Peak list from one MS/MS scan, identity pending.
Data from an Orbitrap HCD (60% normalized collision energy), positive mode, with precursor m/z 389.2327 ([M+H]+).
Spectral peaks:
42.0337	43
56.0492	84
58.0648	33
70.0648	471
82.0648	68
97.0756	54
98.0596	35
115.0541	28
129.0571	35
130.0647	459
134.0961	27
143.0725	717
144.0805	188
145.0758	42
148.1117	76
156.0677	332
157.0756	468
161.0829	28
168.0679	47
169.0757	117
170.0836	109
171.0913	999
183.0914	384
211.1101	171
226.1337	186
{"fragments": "171.0913 C11H11N2+, 157.0756 C10H9N2+, 143.0725 C10H9N+, 130.0647 C9H8N+, 70.0648 C4H8N+", "formula": "C24H28N4O", "groups": "amide; tertiary amine; aniline nitrogen; benzene ring; pyridine; piperazine", "smiles": "Cc1cc(C)c(NC(=O)CN2CCN(c3ccnc4ccccc34)CC2)c(C)c1"}
